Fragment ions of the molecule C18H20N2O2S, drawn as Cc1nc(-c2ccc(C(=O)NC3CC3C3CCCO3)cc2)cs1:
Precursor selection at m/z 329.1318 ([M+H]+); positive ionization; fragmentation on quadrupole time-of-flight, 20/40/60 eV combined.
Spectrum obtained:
m/z: 89.0390; rel: 60
m/z: 133.0111; rel: 67
m/z: 173.0303; rel: 24
m/z: 174.0381; rel: 372
m/z: 202.0333; rel: 999
